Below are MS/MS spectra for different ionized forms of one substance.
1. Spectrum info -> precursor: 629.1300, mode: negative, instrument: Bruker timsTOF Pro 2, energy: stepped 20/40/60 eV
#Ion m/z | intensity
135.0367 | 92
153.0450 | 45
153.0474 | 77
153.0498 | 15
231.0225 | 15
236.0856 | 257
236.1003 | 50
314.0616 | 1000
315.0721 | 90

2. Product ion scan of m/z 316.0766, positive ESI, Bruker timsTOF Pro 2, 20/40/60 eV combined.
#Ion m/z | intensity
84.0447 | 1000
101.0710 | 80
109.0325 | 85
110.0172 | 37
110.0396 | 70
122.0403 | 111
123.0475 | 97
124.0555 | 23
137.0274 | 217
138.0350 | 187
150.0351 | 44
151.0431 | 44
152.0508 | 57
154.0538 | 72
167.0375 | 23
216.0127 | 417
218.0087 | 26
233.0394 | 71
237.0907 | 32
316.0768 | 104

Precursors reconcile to 315.0686 from 629.1300 as [2M-H]-, 315.0693 from 316.0766 as [M+H]+.
1. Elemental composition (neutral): C12H14FN3O4S
2. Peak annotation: from the [2M-H]- precursor, 314.0616 C12H13FN3O4S-; 153.0474 C7H6FN2O-; 135.0367 C7H4FN2-
3. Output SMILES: CS(=O)(=O)Nc1ccc(F)cc1C(=O)NC1CNC(=O)C1
